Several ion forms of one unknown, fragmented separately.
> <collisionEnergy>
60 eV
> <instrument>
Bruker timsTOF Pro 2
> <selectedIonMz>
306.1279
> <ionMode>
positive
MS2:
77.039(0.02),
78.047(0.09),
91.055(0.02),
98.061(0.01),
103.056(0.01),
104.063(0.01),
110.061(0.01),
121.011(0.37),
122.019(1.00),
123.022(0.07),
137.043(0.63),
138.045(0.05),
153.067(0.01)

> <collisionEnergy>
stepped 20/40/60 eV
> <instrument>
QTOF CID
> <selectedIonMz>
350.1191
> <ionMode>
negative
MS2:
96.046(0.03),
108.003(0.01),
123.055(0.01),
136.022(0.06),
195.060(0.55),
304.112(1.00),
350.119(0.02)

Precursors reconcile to 305.1206 from 306.1279 as [M+H]+, 305.1209 from 350.1191 as [M+HCOO]-.
1. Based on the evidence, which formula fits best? C15H19N3O2S
2. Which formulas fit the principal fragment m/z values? from the [M+HCOO]- precursor, 304.112 C15H18N3O2S-; 195.060 C9H11N2OS-; 136.022 C7H6NS-
3. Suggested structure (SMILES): CSc1ccc(CNC(=O)NCc2c(C)noc2C)cc1
